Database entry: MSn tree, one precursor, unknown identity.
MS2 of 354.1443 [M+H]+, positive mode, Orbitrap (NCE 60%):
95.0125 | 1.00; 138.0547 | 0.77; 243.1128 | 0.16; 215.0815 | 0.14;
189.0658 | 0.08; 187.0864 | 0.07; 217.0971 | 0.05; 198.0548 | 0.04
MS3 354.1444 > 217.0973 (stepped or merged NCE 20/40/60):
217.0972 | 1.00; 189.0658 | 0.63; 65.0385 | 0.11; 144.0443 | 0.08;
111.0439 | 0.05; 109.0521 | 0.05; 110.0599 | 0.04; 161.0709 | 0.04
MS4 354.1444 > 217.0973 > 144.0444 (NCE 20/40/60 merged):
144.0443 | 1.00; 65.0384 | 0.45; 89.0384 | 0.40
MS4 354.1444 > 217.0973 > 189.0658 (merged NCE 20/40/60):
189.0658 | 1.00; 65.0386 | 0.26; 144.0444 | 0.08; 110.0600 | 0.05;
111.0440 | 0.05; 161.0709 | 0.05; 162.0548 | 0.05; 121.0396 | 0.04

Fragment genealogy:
C19H20N3O4+ -(C7H7NO2)-> C12H13N2O2+ -(C2H4)-> C10H9N2O2+
From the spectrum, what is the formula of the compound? C19H19N3O4
Any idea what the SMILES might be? c1(-c2ccc(=O)n(CCNC(=O)c3ccco3)n2)ccc(OCC)cc1
